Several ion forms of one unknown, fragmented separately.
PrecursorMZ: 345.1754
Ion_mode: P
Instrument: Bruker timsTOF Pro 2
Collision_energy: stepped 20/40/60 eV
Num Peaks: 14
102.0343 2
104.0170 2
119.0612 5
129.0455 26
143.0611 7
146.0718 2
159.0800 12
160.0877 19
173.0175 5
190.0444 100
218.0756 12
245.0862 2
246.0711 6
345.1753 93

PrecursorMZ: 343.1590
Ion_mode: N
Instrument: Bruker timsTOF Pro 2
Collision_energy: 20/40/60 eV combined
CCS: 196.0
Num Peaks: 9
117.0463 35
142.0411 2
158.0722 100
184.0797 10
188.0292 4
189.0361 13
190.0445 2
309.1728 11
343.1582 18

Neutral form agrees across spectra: 344.1681 from 345.1754 as [M+H]+, 344.1663 from 343.1590 as [M-H]-.
1. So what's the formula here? C18H24N4OS
2. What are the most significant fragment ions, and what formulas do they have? from the [M-H]- precursor, 188.0292 C9H6N3S-, 184.0797 C9H14NOS-, 158.0722 C9H8N3-
3. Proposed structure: CC(SCc1nc(N)c2ccccc2n1)C(=O)NC1CCCCC1
